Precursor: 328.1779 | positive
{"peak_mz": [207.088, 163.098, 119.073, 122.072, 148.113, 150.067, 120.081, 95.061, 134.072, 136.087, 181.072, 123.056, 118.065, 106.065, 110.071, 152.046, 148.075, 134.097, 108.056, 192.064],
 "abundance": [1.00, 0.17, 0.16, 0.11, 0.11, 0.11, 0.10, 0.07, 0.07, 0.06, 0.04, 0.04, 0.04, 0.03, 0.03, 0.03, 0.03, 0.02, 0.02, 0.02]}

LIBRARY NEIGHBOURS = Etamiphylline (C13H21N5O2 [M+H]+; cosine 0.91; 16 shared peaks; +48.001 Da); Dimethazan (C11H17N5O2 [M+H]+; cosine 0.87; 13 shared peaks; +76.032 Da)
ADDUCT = [M+H]+
NEUTRAL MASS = 327.1695
FORMULA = C17H21N5O2
FRAGMENTS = 207.088 C9H11N4O2+, 163.098 C8H11N4+, 148.113 C10H14N+, 120.081 C8H10N+, 119.073 C8H9N+
GROUPS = aniline nitrogen, benzene ring, imidazole, pyrimidine
NAME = 7-{2-[(2-ethylphenyl)amino]ethyl}-1,3-dimethyl-2,3,6,7-tetrahydro-1H-purine-2,6-dione
SMILES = CCc1ccccc1NCCn1cnc2c1c(=O)n(C)c(=O)n2C
INSTRUMENT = Bruker timsTOF Pro 2
COLLISION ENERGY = 40 eV
CCS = 178.7
